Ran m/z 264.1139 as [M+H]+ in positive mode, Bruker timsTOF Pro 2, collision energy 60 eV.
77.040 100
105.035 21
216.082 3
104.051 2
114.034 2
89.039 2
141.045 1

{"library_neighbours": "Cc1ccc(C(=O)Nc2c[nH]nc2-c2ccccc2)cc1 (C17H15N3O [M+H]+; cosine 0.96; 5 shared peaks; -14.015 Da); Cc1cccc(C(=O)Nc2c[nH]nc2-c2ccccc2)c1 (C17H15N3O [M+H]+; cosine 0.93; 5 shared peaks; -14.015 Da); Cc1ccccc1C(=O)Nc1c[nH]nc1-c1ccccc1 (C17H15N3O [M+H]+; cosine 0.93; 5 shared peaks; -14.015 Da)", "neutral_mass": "263.1059", "formula": "C16H13N3O", "fragments": "105.035 C7H5O+, 77.040 C6H5+", "diagnostic_ions": "105.035 = benzoyl; 77.040 = phenyl", "rdbe": "12", "smiles": "O=C(Nc1c[nH]nc1-c1ccccc1)c1ccccc1"}
